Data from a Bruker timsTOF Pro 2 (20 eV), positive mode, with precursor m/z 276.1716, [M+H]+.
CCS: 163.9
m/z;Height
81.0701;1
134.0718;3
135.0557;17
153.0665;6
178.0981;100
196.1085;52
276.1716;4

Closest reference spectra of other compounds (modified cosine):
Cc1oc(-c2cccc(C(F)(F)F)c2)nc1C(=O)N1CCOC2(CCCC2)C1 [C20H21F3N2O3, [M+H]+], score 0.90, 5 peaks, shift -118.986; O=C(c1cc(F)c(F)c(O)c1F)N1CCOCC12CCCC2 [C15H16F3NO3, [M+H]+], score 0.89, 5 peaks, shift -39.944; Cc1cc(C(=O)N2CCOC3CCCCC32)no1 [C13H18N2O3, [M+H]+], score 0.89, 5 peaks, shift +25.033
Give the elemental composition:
C15H21N3O2
Annotate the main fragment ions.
196.1085 C9H14N3O2+; 178.0981 C9H12N3O+; 135.0557 C7H7N2O+; 134.0718 C7H8N3+
Functional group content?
amide, morpholine, pyrazole
Best-matching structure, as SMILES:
c12[nH]nc(C(=O)N3CCOCC34CCCC4)c1CCC2
